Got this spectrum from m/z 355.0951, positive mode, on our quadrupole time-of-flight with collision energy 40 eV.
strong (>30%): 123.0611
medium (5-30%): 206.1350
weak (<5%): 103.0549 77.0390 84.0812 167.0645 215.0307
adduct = [M+H]+
formula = C16H19FN2O2S2
smiles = Cc1ccc(CS(=O)(=O)N2CCCCC2c2nccs2)cc1F
